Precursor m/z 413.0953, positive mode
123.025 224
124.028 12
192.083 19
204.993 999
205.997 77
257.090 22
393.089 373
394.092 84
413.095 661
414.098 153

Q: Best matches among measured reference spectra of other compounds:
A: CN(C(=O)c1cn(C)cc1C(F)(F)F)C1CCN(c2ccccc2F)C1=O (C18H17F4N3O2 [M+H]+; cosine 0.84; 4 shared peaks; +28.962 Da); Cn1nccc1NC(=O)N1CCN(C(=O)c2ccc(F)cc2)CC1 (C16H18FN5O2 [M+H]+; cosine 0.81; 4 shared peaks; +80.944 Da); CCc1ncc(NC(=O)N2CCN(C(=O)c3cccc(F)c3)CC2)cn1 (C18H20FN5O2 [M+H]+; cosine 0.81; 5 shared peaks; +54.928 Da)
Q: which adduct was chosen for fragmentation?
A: [M+H]+
Q: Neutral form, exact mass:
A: 412.0869
Q: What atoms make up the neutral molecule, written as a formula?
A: C19H16F4N2O2S
Q: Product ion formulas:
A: 393.089 C19H16F3N2O2S+; 204.993 C8H4F3OS+; 123.025 C7H4FO+
Q: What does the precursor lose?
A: FH (hydrogen fluoride) to 393.089
Q: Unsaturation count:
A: 11
Q: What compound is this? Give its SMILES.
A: N1(C(=O)c2ccccc2SC(F)(F)F)CCN(C(=O)c2ccccc2F)CC1
Q: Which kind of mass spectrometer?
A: Bruker timsTOF Pro 2
Q: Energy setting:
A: 20 eV
Q: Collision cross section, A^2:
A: 186.7
